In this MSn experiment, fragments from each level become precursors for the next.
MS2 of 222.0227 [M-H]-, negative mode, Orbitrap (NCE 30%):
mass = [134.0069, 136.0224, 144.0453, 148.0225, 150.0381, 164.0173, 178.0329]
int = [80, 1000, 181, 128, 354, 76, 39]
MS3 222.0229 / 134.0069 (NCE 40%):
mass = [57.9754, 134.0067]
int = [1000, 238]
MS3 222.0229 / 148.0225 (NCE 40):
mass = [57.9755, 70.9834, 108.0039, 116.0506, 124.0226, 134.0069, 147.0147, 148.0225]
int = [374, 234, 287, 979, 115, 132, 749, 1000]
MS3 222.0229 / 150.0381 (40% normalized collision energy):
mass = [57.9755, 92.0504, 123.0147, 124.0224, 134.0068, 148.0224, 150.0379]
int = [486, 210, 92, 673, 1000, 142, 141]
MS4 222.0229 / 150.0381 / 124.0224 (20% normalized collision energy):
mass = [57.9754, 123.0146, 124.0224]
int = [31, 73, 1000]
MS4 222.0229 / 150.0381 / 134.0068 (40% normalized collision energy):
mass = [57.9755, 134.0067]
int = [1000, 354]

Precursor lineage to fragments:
C10H8NO3S-, minus C3H4O3 gives C7H4NS-
C10H8NO3S-, minus C2H2O3 gives C8H6NS-
C10H8NO3S-, minus C2O3 gives C8H8NS-, minus C2H2 gives C6H6NS-
C10H8NO3S-, minus C2O3 gives C8H8NS-, minus CH4 gives C7H4NS-
FORMULA: C10H9NO3S
SMILES: C1(=O)CSc2ccccc2N1CC(=O)O
